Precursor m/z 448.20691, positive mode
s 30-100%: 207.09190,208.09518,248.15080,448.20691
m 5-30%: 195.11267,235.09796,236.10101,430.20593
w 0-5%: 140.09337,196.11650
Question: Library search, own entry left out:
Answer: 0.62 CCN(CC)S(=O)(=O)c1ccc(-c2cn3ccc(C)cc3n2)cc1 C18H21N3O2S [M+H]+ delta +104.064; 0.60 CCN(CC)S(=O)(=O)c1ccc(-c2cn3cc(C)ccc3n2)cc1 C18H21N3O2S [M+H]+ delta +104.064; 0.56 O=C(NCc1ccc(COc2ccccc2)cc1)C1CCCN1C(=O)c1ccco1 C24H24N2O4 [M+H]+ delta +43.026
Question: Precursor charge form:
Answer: [M+H]+
Question: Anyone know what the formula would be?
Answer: C21H24F3N7O
Question: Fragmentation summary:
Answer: 248.15080 C12H18N5O+; 207.09190 C14H11N2+; 140.09337 C5H10N5+
Question: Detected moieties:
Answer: amide; nitrile; benzene ring; trifluoromethyl
Question: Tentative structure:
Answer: c1c(C#N)ccc(CNC(=O)C2CCCC(Nc3nc(C)nc(NC)n3)C2)c1C(F)(F)F
Question: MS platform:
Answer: Orbitrap ID-X
Question: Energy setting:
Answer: NCE 20
